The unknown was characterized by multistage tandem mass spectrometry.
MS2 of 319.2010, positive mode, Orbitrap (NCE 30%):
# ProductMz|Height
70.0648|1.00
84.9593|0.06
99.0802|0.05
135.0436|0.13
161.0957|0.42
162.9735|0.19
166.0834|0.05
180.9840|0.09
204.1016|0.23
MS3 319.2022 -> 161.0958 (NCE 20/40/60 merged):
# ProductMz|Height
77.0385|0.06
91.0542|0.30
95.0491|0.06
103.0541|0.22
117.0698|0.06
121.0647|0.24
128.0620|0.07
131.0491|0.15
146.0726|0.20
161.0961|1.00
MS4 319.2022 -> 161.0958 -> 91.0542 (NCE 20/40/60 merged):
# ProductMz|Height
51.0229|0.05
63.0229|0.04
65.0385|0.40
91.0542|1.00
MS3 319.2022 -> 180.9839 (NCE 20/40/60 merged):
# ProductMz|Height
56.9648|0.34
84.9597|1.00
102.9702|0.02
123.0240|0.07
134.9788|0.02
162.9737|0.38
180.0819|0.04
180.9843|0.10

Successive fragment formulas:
C18H27N2O3+ -(C7H14N2O2)-> C11H13O+ -(C4H6O)-> C7H7+
Q: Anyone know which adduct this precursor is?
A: [M+H]+
Q: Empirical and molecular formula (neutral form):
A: C18H26N2O3
Q: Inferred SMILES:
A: COc1ccc(C2CCCN2C(=O)NCC2CCOCC2)cc1
